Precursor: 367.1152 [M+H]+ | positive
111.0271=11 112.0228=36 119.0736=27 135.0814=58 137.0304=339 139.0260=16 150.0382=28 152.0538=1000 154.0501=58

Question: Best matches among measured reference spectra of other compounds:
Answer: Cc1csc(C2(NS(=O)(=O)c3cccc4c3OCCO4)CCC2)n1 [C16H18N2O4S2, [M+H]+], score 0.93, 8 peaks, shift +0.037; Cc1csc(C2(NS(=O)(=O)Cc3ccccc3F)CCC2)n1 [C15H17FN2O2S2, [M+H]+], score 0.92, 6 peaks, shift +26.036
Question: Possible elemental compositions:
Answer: C17H22N2O3S2 (+2.0 ppm), C12H15ClN10O2 (+3.1 ppm), C17H22F4S2 (-5.4 ppm), C12H22F4N2O2S2 (+5.6 ppm), C11H22ClF3N4O2S (-6.8 ppm); 130 CHNOPSFCl formulas within 10 ppm
Question: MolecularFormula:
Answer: C17H22N2O3S2
Question: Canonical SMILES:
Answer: COc1cc(C)c(S(=O)(=O)NC2(c3nc(C)cs3)CCC2)cc1C
Question: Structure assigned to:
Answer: 4-methoxy-2,5-dimethyl-N-[1-(4-methyl-1,3-thiazol-2-yl)cyclobutyl]benzene-1-sulfonamide
Question: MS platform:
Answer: Bruker timsTOF Pro 2
Question: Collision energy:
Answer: 40 eV
Question: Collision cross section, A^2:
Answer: 185.2
